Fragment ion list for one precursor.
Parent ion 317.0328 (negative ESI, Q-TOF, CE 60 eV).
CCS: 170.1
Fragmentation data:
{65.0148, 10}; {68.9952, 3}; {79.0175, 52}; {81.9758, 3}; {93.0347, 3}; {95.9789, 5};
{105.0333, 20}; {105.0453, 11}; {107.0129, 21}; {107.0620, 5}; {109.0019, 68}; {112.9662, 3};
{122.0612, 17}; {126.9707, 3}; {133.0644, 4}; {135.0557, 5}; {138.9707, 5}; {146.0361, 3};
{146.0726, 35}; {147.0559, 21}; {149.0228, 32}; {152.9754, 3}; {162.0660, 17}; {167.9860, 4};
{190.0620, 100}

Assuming [M-H]-, what neutral mass results? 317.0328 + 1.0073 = 318.0401 Da.
85 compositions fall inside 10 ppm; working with C11H9F3N4O2S (+0.8 ppm; RDBE 8).
Reading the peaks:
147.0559 C8H7N2O-, loss of C3HF3N2OS
122.0612 C7H8NO-, loss of C4F3N3OS
107.0129 C6H3O2-, loss of C5H5F3N4S
105.0453 C6H5N2-, loss of C5H3F3N2O2S
105.0333 C7H5O-, loss of C4H3F3N4OS
79.0175 C5H3O-, loss of C6H5F3N4OS
65.0148 C3HN2-, loss of C8H7F3N2O2S
Annotated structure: 2-(cyclopropylmethyl)-N-[5-(trifluoromethyl)-1,3,4-thiadiazol-2-yl]-1,3-oxazole-4-carboxamide (C11H9F3N4O2S), c1(C(F)(F)F)nnc(NC(=O)c2coc(CC3CC3)n2)s1
